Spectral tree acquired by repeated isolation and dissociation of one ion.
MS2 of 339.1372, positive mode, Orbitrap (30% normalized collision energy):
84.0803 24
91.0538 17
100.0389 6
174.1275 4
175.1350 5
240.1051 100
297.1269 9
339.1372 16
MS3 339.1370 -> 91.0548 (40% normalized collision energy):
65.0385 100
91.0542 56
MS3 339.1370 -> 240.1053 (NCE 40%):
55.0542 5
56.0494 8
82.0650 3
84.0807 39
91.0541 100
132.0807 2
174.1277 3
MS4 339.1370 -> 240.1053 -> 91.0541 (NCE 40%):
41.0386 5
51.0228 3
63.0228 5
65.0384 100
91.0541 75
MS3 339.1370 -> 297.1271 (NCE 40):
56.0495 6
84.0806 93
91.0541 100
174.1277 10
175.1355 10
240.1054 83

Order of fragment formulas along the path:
C16H23N2O4S+ -(C9H16N2O4S)-> C7H7+
C16H23N2O4S+ -(C4H5NO2)-> C12H18NO2S+ -(C5H11NO2S)-> C7H7+
C16H23N2O4S+ -(C2H2O)-> C14H21N2O3S+
{"adduct": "[M+H]+", "formula": "C16H22N2O4S", "smiles": "CC(=O)NCC(=O)N1CCC(S(=O)(=O)Cc2ccccc2)CC1"}
